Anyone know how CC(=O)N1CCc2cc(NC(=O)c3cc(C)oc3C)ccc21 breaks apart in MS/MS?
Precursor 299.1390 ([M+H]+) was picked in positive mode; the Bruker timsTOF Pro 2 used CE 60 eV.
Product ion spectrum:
m/z 81.034[22] [C5H5O+] 95.049[8] [C6H7O+] 106.066[8] [C7H8N+] 116.050[3] [C8H6N+] 118.052[3] [C7H6N2+] 118.065[8] [C8H8N+] 123.044[100] [C7H7O2+] 133.076[76] [C8H9N2+].
